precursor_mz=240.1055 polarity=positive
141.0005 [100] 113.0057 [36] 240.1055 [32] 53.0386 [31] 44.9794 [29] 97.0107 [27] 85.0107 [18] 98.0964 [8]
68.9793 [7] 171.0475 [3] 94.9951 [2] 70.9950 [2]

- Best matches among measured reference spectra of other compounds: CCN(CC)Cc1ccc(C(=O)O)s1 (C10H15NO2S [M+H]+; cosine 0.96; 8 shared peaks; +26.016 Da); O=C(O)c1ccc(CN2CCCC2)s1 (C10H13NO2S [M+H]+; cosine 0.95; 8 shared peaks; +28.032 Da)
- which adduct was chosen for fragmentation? [M+H]+
- Calc. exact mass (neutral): 239.0980
- Candidate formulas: C10H11F2N5 (-0.1 ppm), C12H17NO2S (+0.9 ppm), C9H18FNO3S (-3.8 ppm), C7H18ClN5S (+4.5 ppm), C7H12F3N5O (-4.9 ppm)
- Molecular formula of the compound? C12H17NO2S
- Output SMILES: CC1CCCN(Cc2ccc(C(=O)O)s2)C1
- Instrument: Orbitrap ID-X, MSn scans merged into one pseudo-MS2
- Which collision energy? merged NCE 20/30/40/60
